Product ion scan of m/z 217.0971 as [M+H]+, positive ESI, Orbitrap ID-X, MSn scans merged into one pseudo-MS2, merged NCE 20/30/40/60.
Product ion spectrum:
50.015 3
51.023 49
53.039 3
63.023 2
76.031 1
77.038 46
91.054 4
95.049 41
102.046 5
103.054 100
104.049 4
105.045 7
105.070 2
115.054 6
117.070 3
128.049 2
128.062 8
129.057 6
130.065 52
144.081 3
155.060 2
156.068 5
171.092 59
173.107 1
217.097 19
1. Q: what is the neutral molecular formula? C12H12N2O2
2. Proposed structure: Cc1nn(CC(=O)O)cc1-c1ccccc1
